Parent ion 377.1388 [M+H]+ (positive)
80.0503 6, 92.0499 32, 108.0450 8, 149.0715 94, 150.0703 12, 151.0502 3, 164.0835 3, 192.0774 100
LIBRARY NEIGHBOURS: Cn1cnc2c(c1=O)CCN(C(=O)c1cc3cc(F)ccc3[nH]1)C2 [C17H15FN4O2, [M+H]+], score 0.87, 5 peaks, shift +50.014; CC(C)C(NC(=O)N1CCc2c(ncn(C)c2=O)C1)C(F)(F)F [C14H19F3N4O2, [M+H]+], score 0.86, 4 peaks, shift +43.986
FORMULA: C18H21ClN4O3
GROUPS: methoxy; urea; benzene ring; pyrimidine; aryl chloride
SMILES: c1cc(Cl)ccc1C(CNC(=O)N1CCc2c(ncn(C)c2=O)C1)OC
INSTRUMENT: Bruker timsTOF Pro 2
COLLISION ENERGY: 40 eV
CCS: 190.7
